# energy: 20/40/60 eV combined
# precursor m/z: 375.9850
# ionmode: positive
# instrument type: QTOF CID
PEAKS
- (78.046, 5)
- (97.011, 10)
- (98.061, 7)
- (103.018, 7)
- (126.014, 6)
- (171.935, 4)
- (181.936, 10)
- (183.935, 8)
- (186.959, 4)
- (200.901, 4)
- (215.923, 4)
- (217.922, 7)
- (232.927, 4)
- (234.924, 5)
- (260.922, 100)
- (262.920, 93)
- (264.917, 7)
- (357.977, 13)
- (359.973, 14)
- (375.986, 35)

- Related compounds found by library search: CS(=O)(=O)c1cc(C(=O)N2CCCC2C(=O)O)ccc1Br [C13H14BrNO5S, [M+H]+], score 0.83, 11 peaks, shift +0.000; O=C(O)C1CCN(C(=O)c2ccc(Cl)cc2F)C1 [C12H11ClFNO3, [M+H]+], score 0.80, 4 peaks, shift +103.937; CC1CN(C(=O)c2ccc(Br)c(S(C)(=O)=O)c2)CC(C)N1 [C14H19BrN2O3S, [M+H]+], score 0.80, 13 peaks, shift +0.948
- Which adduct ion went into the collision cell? [M+H]+
- Formula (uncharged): C13H14BrNO5S
- For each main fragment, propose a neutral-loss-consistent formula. 357.977 C13H13BrNO4S+; 260.922 C8H6BrO3S+; 181.936 C7H3BrO+
- What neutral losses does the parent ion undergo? H2O (water) to 357.977
- Which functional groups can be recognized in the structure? carboxylic acid, amide, sulfone, benzene ring, pyrrolidine, aryl bromide
- Give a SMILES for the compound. CS(=O)(=O)c1cc(C(=O)N2CCC(C(=O)O)C2)ccc1Br
